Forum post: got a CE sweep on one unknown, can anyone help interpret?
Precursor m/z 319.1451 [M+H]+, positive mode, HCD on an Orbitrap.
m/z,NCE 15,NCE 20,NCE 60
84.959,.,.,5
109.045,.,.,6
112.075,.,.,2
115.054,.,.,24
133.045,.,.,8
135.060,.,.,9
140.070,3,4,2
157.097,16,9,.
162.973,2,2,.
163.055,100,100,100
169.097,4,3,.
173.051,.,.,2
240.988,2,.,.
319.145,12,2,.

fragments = 163.055 C10H8FO+, 157.097 C7H13N2O2+, 115.054 C9H7+
formula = C17H19FN2O3
smiles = Cc1c(CNC(=O)C2CCN(C)C(=O)C2)oc2ccc(F)cc12
name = N-[(5-fluoro-3-methyl-1-benzofuran-2-yl)methyl]-1-methyl-2-oxopiperidine-4-carboxamide
